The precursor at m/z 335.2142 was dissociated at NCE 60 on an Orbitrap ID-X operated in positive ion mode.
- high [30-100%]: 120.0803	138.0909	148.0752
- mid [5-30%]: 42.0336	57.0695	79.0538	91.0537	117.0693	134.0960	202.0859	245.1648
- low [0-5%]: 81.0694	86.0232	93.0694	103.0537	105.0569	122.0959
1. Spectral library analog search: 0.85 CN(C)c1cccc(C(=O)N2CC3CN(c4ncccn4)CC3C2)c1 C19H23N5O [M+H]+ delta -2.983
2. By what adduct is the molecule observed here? [M+H]+
3. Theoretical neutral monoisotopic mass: 334.2079
4. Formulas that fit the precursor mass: C17H32FO3P (-1.2 ppm), C18H32ClFO2 (-1.7 ppm), C11H26N8O4 (-2.3 ppm), C19H30N2OS (-2.9 ppm), C19H27FN2O2 (+3.8 ppm); 10 CHNOPSFCl formulas within 5 ppm
5. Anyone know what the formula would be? C19H30N2OS
6. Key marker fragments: 57.0695 = butyl cation
7. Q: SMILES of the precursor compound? CN(C)c1cccc(C(=O)N2CCCCC2CSC(C)(C)C)c1
